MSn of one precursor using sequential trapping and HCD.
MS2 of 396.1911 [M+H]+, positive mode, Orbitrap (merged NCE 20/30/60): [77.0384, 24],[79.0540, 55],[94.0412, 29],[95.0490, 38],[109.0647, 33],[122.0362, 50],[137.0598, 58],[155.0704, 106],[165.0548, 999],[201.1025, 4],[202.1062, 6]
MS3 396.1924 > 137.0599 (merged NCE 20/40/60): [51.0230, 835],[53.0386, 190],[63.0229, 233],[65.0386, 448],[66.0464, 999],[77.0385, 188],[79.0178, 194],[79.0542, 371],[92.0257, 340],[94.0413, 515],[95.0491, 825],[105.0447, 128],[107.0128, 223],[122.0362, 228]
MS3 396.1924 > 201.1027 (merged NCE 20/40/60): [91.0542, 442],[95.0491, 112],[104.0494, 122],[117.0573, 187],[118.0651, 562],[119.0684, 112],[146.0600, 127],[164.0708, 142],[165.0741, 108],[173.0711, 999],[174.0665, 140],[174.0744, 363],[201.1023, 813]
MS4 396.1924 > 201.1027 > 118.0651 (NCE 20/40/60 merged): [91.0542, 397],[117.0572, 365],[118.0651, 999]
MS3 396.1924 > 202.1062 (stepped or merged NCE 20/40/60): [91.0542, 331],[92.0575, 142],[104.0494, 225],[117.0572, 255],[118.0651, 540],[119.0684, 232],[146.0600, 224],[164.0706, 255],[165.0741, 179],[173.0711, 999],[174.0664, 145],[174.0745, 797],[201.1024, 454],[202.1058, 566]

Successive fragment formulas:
C22H26N3O4+ -(C14H17N3O2)-> C8H9O2+
C22H26N3O4+ -(C10H13NO3)-> C12H13N2O+ -(C4H5NO)-> C8H8N+
1. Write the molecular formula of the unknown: C22H25N3O4
2. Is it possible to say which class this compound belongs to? Diazinanes / Piperazines
3. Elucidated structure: COc1ccc(C(=O)N2CCN(c3ccc4c(c3)CCC(=O)N4)CC2)cc1OC
4. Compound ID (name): vesnarinone
